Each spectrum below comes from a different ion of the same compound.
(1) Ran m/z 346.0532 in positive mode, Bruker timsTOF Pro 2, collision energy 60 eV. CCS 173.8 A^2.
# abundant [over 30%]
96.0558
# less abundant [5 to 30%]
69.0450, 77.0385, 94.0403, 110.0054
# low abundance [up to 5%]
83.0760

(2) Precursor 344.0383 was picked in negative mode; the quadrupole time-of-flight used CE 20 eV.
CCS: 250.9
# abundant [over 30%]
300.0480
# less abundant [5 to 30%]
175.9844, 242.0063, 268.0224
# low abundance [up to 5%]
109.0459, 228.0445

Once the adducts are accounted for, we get 345.0459 from 346.0532 as [M+H]+; 345.0456 from 344.0383 as [M-H]-.
Write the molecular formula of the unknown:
C12H15N3O5S2
Peak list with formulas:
from the [M-H]- precursor, 300.0480 C11H14N3O3S2-; 268.0224 C10H10N3O2S2-; 242.0063 C8H8N3O2S2-; 175.9844 C5H6NO2S2-
Predicted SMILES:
COCCn1ccc(NS(=O)(=O)c2cc(C)c(C(=O)O)s2)n1
